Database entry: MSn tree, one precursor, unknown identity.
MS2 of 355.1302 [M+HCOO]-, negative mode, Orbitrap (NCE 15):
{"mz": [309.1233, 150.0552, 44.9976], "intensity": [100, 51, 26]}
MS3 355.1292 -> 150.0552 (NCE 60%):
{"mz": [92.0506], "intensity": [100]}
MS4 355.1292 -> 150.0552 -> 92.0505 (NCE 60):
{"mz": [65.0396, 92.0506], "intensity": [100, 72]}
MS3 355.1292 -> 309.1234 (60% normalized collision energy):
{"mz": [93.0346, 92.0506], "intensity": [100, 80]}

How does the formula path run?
C19H19N2O5- -(C11H11NO3)-> C8H8NO2- -(C2H2O2)-> C6H6N-
C19H19N2O5- -(CH2O2)-> C18H17N2O3-
FORMULA: C18H18N2O3
SMILES: C(Oc1ccccc1)C(=O)NC1CC(=O)N(c2ccccc2)C1
